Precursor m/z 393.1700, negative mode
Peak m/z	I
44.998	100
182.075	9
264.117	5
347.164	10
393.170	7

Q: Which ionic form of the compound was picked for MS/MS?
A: [M+HCOO]-
Q: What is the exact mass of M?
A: 348.1732
Q: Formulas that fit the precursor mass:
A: C21H26F2S (-1.5 ppm), C16H24N6OS (-4.1 ppm), C11H22ClFN10 (+4.7 ppm); 28 CHNOPSFCl formulas within 5 ppm
Q: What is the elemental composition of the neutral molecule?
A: C16H24N6OS
Q: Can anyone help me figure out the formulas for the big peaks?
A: 264.117 C13H18N3OS-, 182.075 C8H12N3S-
Q: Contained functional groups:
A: alcohol, piperidine
Q: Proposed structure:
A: C1CN(c2nc(C3CCCCC3)ns2)CCC1(O)c1ncnn1C
Q: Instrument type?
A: Orbitrap ID-X
Q: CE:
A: NCE 15
